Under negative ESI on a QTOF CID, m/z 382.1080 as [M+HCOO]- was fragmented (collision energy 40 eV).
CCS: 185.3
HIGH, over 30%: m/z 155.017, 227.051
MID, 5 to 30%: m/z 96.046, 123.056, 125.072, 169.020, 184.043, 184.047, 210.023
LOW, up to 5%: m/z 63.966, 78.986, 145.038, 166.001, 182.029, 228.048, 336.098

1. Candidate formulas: C15H19N3O4S (+0.5 ppm), C14H22Cl2FN3O (-7.7 ppm), C8H19F3N5O4P (-8.5 ppm); 67 CHNOPSFCl formulas within 10 ppm
2. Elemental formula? C15H19N3O4S
3. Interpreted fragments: 227.051 C9H11N2O3S-, 184.043 C8H10NO2S-, 155.017 C7H7O2S-
4. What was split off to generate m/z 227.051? C7H9NO3
5. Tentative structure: Cc1noc(C)c1CNC(=O)NCc1ccc(S(C)(=O)=O)cc1
6. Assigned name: 3-[(3,5-dimethyl-1,2-oxazol-4-yl)methyl]-1-[(4-methanesulfonylphenyl)methyl]urea
